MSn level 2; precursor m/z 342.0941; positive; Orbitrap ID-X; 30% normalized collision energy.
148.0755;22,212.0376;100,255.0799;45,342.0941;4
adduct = [M+H]+
neutral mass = 341.0868
formula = C14H19N3O3S2
smiles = C1CN(C(=O)c2ccc(S(=O)(=O)N(C)C)cc2)C(SCC)=N1
